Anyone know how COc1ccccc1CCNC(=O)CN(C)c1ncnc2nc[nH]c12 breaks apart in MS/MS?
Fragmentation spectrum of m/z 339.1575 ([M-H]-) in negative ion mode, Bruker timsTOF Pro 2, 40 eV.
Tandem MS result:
117.020 7 C5HN4-
118.028 32
119.035 5 C5H3N4-
119.050 9 C8H7O-
132.044 19 C8H6NO-
136.077 13 C8H10NO-
145.039 15
146.047 35 C6H4N5-
147.055 18
148.063 23 C6H6N5-
160.063 100 C7H6N5-
162.078 42 C7H8N5-
173.034 56
188.058 18 C8H6N5O-
205.085 12 C8H9N6O-
339.156 12 C17H19N6O2-
CCS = 172.5
